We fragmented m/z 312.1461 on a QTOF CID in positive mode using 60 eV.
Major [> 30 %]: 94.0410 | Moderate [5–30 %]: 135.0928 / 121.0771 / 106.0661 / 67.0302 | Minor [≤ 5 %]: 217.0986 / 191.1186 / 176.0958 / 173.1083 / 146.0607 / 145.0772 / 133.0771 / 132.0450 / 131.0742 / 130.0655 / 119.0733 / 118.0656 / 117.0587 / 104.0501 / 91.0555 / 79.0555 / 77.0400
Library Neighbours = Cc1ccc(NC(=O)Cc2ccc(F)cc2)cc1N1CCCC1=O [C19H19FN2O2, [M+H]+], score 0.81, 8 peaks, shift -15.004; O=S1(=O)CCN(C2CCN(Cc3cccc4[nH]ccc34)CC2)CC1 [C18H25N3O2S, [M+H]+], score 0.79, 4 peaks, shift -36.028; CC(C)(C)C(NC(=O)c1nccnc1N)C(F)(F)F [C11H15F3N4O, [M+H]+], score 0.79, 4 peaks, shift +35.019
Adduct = [M+H]+
Candidate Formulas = C16H17N5O2 (+1.9 ppm), C15H22ClN3O2 (-4.0 ppm), C11H18ClN9 (+4.7 ppm), C10H19F2N5O4 (-5.4 ppm), C14H27Cl2NO2 (-9.8 ppm); 29 CHNOPSFCl formulas within 10 ppm
Formula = C16H17N5O2
Fragments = 146.0607 C9H8NO+; 135.0928 C8H11N2+; 121.0771 C7H9N2+; 118.0656 C8H8N+; 117.0587 C8H7N+; 106.0661 C7H8N+; 94.0410 C4H4N3+; 91.0555 C7H7+
Diagnostic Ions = 77.0400 = phenyl
Groups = amide; lactam; benzene ring
Smiles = N1(c2ccc(NC(=O)c3nccnc3N)cc2C)CCCC1=O
